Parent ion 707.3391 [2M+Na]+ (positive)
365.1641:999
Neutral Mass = 342.1744
Formula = C20H23FN2O2
Fragments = 365.1641 C20H23FN2NaO2+
Instrument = Bruker timsTOF Pro 2
Collision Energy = stepped 20/40/60 eV
Ccs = 262.8
